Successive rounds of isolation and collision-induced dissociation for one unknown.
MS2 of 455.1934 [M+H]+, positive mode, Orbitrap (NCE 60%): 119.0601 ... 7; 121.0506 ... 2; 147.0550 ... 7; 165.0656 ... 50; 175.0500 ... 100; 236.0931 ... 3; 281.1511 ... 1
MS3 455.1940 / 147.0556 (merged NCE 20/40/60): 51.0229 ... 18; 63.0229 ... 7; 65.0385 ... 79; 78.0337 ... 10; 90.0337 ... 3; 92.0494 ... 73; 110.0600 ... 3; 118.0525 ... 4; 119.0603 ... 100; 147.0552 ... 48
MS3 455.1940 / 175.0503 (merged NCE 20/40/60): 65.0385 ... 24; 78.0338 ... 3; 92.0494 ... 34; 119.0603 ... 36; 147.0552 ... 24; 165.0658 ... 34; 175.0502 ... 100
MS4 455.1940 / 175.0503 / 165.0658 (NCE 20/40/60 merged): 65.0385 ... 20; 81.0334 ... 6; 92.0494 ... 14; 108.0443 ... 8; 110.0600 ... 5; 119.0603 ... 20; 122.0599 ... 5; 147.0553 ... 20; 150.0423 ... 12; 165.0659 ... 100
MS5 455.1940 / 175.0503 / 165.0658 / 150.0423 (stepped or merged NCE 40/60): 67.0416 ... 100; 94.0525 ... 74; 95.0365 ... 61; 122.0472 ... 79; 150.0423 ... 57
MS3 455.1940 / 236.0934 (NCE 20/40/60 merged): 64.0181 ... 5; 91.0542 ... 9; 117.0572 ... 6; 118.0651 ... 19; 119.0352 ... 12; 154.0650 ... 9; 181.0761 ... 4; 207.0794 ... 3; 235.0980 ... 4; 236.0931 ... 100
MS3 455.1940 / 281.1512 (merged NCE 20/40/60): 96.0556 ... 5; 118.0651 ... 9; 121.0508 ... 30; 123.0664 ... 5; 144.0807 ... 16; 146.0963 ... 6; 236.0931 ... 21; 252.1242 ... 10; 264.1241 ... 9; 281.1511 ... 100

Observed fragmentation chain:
C24H23N8O2+, minus C16H16N6O gives C8H7N2O+
C24H23N8O2+, minus C15H16N6 gives C9H7N2O2+
C24H23N8O2+, minus C11H13N3O2 gives C13H10N5+
C24H23N8O2+, minus C9H6N2O2 gives C15H17N6+
Elemental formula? C24H22N8O2. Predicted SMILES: c12ncnc(N3CC(CCNC(=O)c4ccc5[nH]c(=O)n(C)c5c4)c4ccccc43)c1cn[nH]2.
